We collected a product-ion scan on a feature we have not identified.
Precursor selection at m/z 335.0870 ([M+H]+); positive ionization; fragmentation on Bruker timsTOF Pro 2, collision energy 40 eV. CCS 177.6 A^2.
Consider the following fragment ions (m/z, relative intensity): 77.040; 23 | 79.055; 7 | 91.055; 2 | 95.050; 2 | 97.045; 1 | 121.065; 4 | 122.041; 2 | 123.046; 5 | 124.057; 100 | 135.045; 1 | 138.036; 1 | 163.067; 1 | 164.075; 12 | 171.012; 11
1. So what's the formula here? C16H15FN2O3S
2. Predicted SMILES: COc1ccccc1S(=O)(=O)N(CCC#N)c1ccc(F)cc1
3. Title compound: N-(2-cyanoethyl)-N-(4-fluorophenyl)-2-methoxybenzene-1-sulfonamide
